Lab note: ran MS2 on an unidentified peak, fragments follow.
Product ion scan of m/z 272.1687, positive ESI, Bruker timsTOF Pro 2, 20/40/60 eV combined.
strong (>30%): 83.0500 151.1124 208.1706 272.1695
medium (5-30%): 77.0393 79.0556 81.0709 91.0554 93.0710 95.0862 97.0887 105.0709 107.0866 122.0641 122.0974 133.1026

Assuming [M+H]+, what neutral mass results? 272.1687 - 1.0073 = 271.1614 Da.
The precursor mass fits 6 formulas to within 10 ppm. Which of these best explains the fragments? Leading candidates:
C12H19F2N5 +2.1 ppm, 87%
C14H25NO2S +3.0 ppm, 100%
C7H22FN7OS +8.7 ppm, 77%
C14H25NO2S explains m/z 83.0500 as C5H7O+, a fragment for which C12H19F2N5 has no subformula.
C14H25NO2S accounts for the largest share of fragment intensity and is selected (+3.0 ppm, RDBE 3).
How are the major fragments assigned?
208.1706 C13H22NO+, loss of CH4OS
151.1124 C10H15O+, loss of C4H11NOS
105.0709 C8H9+, loss of C6H17NO2S
83.0500 C5H7O+, loss of C9H19NOS
81.0709 C6H9+, loss of C8H17NO2S
Candidate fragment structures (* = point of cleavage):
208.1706 *C(C)CNC1C2CCOC2C12CCCC2
151.1124 *C1C2CCOC2C12CCCC2
Compound: N-(2-methanesulfinylpropyl)-4-oxaspiro[bicyclo[3.2.0]heptane-6,1'-cyclopentan]-7-amine. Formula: C14H25NO2S. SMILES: CS(=O)C(C)CNC1C2CCOC2C12CCCC2.
